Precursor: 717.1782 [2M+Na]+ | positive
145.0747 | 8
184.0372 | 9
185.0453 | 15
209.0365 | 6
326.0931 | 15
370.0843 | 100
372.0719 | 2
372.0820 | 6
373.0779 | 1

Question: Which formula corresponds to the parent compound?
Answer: C16H17N3O4S
Question: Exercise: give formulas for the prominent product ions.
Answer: 326.0931 C15H17N3NaO2S+, 184.0372 C9H7NNaO2+, 145.0747 C7H10N2Na+
Question: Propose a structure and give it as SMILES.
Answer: O=C(O)c1cccc2c1N(S(=O)(=O)c1cn3c(n1)CCCC3)CC2
Question: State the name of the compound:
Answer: 1-{5H,6H,7H,8H-imidazo[1,2-a]pyridine-2-sulfonyl}-2,3-dihydro-1H-indole-7-carboxylic acid
Question: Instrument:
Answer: Bruker timsTOF Pro 2
Question: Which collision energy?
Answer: stepped 20/40/60 eV
Question: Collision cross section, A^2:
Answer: 251.4
